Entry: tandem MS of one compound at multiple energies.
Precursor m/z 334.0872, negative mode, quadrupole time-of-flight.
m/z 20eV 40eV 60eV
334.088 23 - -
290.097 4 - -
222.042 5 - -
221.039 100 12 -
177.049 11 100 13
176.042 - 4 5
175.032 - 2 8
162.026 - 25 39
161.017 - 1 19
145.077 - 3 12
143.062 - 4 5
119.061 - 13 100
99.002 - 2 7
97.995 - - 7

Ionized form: [M-H]-. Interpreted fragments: 177.049 C9H9N2S-; 162.026 C8H6N2S-; 161.017 C8H5N2S-; 145.077 C9H9N2-; 119.061 C7H7N2-. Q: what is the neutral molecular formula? C15H17N3O4S. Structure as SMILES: Cc1cc(C(=O)N2CCOCC2C(=O)O)c(C)n1-c1nccs1.
